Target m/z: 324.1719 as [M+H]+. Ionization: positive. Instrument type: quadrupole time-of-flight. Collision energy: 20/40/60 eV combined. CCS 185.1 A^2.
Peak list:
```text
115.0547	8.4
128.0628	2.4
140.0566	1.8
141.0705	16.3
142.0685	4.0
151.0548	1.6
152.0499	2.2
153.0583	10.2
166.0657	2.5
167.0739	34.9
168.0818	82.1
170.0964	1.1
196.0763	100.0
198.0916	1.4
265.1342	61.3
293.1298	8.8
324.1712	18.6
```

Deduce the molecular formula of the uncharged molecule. C19H21N3O2. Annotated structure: CNC(=O)C1CCCN1C(=O)c1cncc(-c2ccc(C)cc2)c1.
